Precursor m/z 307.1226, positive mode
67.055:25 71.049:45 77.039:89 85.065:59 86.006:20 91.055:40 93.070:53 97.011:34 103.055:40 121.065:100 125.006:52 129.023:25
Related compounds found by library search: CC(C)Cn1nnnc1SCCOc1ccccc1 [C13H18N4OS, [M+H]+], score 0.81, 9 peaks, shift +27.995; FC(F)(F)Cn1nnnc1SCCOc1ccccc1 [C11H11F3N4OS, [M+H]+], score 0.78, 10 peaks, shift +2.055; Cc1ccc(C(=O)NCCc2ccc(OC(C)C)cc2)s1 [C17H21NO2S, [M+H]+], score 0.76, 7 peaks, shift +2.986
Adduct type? [M+H]+
Formula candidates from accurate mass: C14H18N4O2S (+0.9 ppm), C12H23N2O3PS (-4.5 ppm), C10H20F2O8 (+8.8 ppm); 42 CHNOPSFCl formulas within 10 ppm
Q: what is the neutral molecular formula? C14H18N4O2S
Give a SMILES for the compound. c1ccc(OCCSc2nnnn2CC2CCCO2)cc1
MS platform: Bruker timsTOF Pro 2
Collision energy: 40 eV
Collision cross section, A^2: 169.1
